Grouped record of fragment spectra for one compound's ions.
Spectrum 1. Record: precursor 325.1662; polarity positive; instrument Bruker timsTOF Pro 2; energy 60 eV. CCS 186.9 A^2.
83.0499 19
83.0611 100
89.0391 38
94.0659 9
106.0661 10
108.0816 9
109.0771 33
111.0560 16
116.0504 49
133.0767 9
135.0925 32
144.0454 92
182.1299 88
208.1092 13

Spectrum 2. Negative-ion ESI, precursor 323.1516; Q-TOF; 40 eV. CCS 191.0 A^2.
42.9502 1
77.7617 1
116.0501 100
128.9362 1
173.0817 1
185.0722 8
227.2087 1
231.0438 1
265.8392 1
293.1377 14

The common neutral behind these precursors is 324.1589 from 325.1662 as [M+H]+; 324.1589 from 323.1516 as [M-H]-.
Formula	C18H20N4O2
Fragments	from the [M-H]- precursor, 293.1377 C17H17N4O-; 185.0722 C11H9N2O-; 116.0501 C8H6N-
Smiles	Cn1cncc1C1CC(NC(=O)c2cc3ccccc3[nH]2)CCO1
